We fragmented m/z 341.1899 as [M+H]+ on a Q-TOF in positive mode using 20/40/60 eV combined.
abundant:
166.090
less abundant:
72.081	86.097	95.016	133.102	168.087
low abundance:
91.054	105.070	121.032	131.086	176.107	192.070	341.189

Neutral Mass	340.1821
Precursor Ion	C17H29N2O3S+
Fragments	176.107 C11H14NO+, 166.090 C6H16NO2S+, 133.102 C10H13+, 95.016 C2H7O2S+, 86.097 C5H12N+, 72.081 C4H10N+
Formula	C17H28N2O3S
Smiles	CCN(C(=O)NCCc1ccc(C)cc1C)C(C)CS(C)(=O)=O
